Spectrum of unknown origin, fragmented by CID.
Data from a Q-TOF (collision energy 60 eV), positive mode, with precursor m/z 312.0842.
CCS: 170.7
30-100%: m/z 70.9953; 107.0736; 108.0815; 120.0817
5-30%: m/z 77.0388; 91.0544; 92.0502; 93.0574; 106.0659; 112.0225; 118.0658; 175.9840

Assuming [M+H]+, what neutral mass results? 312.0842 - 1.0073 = 311.0769 Da.
Within 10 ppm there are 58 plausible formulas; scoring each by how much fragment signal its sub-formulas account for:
C11H11F2N7S +1.5 ppm, 100%
C8H12F3N7OS -2.2 ppm, 100%
C13H17N3O2S2 +2.3 ppm, 100%
C9H13F3N5O2P +3.3 ppm, 100%
C13H17N3O2S2 or C11H11F2N7S? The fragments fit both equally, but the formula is C13H17N3O2S2 (+2.3 ppm, RDBE 7).
Peak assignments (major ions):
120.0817 C8H10N+, loss of C5H8N2O2S2
108.0815 C7H10N+, loss of C6H8N2O2S2
107.0736 C7H9N+, loss of C6H9N2O2S2
106.0659 C7H8N+, loss of C6H10N2O2S2
93.0574 C6H7N+, loss of C7H11N2O2S2
92.0502 C6H6N+, loss of C7H12N2O2S2
77.0388 C6H5+, loss of C7H13N3O2S2
Assigned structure Cc1nc(C)c(S(=O)(=O)NCCc2ccncc2C)s1; molecular formula C13H17N3O2S2.
